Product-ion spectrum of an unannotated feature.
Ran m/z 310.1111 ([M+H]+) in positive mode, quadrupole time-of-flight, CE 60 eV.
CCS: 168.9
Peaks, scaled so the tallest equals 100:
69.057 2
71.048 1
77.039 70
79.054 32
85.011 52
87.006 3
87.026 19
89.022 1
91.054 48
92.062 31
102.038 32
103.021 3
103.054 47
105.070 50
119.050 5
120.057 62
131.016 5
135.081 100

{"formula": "C15H19NO4S", "smiles": "COc1cc(CC(=O)NC2(C(=O)O)CCSC2)ccc1C", "name": "3-[2-(3-methoxy-4-methylphenyl)acetamido]thiolane-3-carboxylic acid"}
